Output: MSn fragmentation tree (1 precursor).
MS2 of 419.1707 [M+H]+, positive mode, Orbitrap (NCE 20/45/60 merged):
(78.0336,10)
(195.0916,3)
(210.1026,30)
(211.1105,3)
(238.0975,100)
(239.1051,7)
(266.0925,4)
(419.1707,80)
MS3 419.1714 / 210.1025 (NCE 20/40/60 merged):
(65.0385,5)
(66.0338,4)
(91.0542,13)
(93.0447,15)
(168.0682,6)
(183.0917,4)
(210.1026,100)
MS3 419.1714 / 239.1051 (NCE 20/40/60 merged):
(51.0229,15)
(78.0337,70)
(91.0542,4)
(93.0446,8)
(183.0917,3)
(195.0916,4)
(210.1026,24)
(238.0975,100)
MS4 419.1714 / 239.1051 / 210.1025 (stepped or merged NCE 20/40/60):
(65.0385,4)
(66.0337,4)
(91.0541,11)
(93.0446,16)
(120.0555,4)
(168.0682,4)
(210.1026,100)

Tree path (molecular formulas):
C23H23N4O4+, minus C10H11NO4 gives C13H12N3+
C23H23N4O4+, minus C9H10NO3 gives C14H13N3O+, minus CHO gives C13H12N3+
What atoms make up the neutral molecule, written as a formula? C23H22N4O4
Proper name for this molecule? N-(2,5-DIMETHOXYPHENYL)-2-[3-(4-METHYLPHENYL)-2-OXO-1H,2H,3H-IMIDAZO[4,5-B]PYRIDIN-1-YL]ACETAMIDE
Output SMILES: COc1ccc(OC)c(NC(=O)Cn2c(=O)n(-c3ccc(C)cc3)c3ncccc32)c1
